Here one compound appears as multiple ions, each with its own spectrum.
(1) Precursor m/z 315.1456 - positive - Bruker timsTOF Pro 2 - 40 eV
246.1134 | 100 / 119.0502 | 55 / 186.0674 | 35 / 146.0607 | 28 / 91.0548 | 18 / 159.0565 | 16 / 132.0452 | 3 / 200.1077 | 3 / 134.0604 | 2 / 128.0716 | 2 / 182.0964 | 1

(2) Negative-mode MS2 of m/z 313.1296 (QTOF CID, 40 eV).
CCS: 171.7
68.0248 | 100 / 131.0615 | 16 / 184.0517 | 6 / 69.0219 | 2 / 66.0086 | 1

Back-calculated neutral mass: 314.1383 from 315.1456 as [M+H]+; 314.1369 from 313.1296 as [M-H]-.
formula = C16H18N4O3
fragments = from the [M+H]+ precursor, 246.1134 C14H16NO3+; 186.0674 C10H8N3O+; 146.0607 C9H8NO+; 119.0502 C8H7O+; 91.0548 C7H7+
name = 3-methyl-1-{2-[(1H-1,2,4-triazol-1-yl)methyl]benzoyl}pyrrolidine-3-carboxylic acid
smiles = CC1(C(=O)O)CCN(C(=O)c2ccccc2Cn2cncn2)C1
